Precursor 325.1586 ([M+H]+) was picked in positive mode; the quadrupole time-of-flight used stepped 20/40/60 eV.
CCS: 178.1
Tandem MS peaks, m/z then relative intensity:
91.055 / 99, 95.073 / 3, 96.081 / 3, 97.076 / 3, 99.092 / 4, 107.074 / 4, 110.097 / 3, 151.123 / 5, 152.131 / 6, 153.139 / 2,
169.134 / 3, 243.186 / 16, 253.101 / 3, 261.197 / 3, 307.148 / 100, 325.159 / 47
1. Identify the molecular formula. C16H24N2O3S
2. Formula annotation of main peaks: 307.148 C16H23N2O2S+, 152.131 C9H16N2+, 151.123 C9H15N2+, 107.074 C7H9N+, 91.055 C7H7+
3. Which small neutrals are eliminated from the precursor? H2O (water) to 307.148
4. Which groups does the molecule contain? alcohol; tertiary amine; sulfonamide; benzene ring; piperazine
5. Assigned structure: O=S(=O)(Cc1ccccc1)N1CCN(CC(O)C2CC2)CC1
